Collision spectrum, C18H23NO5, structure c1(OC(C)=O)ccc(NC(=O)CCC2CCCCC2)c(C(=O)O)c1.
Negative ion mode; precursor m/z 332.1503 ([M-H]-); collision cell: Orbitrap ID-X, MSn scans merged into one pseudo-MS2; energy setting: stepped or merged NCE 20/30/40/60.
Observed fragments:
{"m_z": [41.9984, 59.0138, 78.0349, 106.0299, 107.0377, 134.0247, 135.0817, 137.0971, 150.0559, 194.0457, 245.1421, 246.1499, 288.1603, 332.1498], "h": [5, 10, 22, 16, 37, 100, 6, 33, 17, 5, 34, 2, 17, 8], "ann": ["CNO-", "C2H3O2-", "C5H4N-", "C6H4NO-", "C6H5NO-", "C7H4NO2-", "C9H11O-", "C9H13O-", "C8H8NO2-", "C9H8NO4-", "C15H19NO2-", "C15H20NO2-", "C17H22NO3-", "C18H22NO5-"]}
